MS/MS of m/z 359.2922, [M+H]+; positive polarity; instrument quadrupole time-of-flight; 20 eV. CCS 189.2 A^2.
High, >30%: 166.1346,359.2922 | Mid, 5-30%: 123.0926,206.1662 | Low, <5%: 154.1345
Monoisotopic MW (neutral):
358.2845
Elemental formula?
C20H34N6
Peak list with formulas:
206.1662 C12H20N3+; 166.1346 C9H16N3+; 123.0926 C7H11N2+
Canonical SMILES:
CCN1CCCC(CN(C)Cc2nccn2C(C)C)C1c1cnn(C)c1
